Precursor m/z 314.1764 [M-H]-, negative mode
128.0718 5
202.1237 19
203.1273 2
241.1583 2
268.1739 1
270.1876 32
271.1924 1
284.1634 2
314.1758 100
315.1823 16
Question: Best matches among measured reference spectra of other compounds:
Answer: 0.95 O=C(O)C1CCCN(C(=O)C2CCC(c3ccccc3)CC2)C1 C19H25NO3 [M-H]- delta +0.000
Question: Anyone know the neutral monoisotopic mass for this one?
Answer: 315.1834
Question: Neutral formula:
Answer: C19H25NO3
Question: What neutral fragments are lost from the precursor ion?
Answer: CO2 (carbon dioxide) to 270.1876
Question: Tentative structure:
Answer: CC1(C(=O)O)CCN(C(=O)C2CCC(c3ccccc3)CC2)C1
Question: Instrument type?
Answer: Bruker timsTOF Pro 2
Question: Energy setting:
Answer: 20/40/60 eV combined
Question: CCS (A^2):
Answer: 199.2
